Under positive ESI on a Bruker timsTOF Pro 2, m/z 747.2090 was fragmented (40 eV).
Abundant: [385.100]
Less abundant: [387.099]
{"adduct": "[2M+Na]+", "formula": "C18H19FN2O3S", "rdbe": "10"}
